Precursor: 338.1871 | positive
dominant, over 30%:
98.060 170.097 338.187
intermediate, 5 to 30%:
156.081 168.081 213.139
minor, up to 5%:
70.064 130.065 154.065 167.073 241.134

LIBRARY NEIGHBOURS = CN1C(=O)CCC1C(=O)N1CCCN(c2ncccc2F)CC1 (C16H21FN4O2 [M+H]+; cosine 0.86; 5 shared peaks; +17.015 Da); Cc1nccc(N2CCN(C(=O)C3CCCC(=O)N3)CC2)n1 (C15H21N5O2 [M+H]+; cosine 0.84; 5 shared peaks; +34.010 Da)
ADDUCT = [M+H]+
FORMULA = C20H23N3O2
RDBE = 11
GROUPS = amide; lactam; benzene ring; pyridine; piperidine
SMILES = C1(C(=O)N2CCC(c3cccc4cnccc34)CC2)CCC(=O)N1C
INSTRUMENT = Bruker timsTOF Pro 2
COLLISION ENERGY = 20/40/60 eV combined
CCS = 183.4
